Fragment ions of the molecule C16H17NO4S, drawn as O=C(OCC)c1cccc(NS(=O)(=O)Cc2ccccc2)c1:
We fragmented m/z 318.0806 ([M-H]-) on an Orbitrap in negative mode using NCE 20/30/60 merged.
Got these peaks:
tall (> 30 %): 163.0631 [C9H9NO2-] 318.0805 [C16H16NO4S-]. medium (5–30 %): 79.9570 [O3S-] 162.0551 [C9H8NO2-] 227.0253 [C9H9NO4S-].
